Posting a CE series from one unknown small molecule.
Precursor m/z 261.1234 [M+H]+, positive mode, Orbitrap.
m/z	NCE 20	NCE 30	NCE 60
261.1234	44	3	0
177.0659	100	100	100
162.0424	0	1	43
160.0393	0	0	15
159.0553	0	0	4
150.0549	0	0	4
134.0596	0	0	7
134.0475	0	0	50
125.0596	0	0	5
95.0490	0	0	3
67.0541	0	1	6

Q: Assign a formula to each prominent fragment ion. 177.0659 C9H9N2O2+; 162.0424 C8H6N2O2+; 160.0393 C9H6NO2+; 134.0475 C7H6N2O+. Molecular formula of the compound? C14H16N2O3. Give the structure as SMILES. C1(O)(Cn2cnc3cc(OC)ccc3c2=O)CCC1.
